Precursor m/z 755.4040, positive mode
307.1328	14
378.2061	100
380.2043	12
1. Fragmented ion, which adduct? [2M+H]+
2. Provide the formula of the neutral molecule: C19H28ClN5O
3. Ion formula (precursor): C38H57Cl2N10O2+
4. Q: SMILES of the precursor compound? CC1(N2CCCC2)CCN(C(=O)c2nc(N3CCCC3)ncc2Cl)CC1
5. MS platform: Bruker timsTOF Pro 2
6. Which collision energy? 40 eV
7. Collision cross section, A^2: 268.6
